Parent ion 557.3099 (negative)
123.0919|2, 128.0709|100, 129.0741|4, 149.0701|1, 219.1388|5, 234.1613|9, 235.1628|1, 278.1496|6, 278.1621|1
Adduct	[2M-H]-
Formula	C14H21N3O3
Precursor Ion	C28H41N6O6-
Fragments	278.1496 C14H20N3O3-; 234.1613 C13H20N3O-; 128.0709 C6H10NO2-
Rdbe	6
Groups	carboxylic acid; amide; piperidine; pyrazole
Smiles	Cc1nn(C)c(C)c1CC(=O)N1CCC(C(=O)O)CC1
Name	1-[2-(1,3,5-trimethyl-1H-pyrazol-4-yl)acetyl]piperidine-4-carboxylic acid
Instrument	Bruker timsTOF Pro 2
Collision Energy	60 eV
Ccs	233.9
